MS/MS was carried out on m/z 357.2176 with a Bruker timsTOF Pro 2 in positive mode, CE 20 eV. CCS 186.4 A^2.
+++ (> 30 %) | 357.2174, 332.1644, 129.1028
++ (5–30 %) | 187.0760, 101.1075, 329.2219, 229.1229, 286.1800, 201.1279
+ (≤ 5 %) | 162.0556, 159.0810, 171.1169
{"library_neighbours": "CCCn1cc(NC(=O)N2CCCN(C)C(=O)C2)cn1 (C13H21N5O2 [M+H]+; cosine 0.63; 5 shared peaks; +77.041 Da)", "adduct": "[M+H]+", "formula": "C21H28N2O3", "neutral_losses": "CO (carbon monoxide) to 329.2219", "groups": "amide, lactam, benzene ring", "smiles": "CC1C(=O)NCCCN1C(=O)C1CC12CCOc1ccc(C(C)C)cc12"}
